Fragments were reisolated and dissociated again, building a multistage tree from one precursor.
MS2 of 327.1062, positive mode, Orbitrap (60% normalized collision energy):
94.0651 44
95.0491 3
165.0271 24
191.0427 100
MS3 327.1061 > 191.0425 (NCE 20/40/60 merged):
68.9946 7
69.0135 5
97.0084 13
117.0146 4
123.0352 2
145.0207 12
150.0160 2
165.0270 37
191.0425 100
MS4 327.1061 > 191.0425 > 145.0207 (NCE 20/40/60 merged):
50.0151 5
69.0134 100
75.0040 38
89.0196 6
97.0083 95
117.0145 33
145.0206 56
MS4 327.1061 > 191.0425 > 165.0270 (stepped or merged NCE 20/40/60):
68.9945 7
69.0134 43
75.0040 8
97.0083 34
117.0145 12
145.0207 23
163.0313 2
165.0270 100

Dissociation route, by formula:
C14H14F3N4O2+ -(C7H8N2O)-> C7H6F3N2O+ -(C2H3F)-> C5H3F2N2O+
C14H14F3N4O2+ -(C7H8N2O)-> C7H6F3N2O+ -(C2H2)-> C5H4F3N2O+
{"adduct": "[M+H]+", "formula": "C14H13F3N4O2", "smiles": "O=C(NCCn1nc(C(F)(F)F)ccc1=O)Nc1ccccc1"}
